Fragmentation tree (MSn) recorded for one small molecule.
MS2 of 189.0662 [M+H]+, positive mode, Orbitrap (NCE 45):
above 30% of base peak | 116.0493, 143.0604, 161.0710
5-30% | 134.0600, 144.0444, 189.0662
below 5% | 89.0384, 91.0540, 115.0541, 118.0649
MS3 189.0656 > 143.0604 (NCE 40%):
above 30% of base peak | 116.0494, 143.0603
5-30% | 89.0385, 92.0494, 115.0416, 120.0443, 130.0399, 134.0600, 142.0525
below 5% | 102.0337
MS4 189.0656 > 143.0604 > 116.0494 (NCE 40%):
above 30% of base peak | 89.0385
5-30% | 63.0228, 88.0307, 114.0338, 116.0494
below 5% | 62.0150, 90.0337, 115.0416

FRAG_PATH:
C10H9N2O2+ -(CH2O2)-> C9H7N2+ -(CHN)-> C8H6N+
Formula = C10H8N2O2
Smiles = O=C(O)c1ccccc1-c1ncc[nH]1
Name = 2-(1H-imidazol-2-yl)benzoic acid
